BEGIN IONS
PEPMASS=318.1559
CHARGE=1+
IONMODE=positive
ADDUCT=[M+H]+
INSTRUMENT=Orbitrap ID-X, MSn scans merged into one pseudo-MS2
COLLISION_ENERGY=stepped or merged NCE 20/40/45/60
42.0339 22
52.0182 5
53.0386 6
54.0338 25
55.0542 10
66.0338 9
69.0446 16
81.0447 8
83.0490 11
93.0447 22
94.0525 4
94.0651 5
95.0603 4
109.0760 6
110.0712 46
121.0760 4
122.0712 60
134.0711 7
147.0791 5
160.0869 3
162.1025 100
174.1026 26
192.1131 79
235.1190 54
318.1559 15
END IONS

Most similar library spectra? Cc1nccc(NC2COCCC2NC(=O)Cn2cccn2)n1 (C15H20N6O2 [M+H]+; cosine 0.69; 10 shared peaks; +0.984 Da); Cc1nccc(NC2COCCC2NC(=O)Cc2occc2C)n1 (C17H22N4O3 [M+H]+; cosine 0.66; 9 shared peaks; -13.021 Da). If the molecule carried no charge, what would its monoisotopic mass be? 317.1488. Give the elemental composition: C15H19N5O3. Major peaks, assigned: 192.1131 C10H14N3O+; 162.1025 C9H12N3+; 122.0712 C6H8N3+. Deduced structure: Cc1nccc(NC2COCCC2NC(=O)c2cc(C)on2)n1.
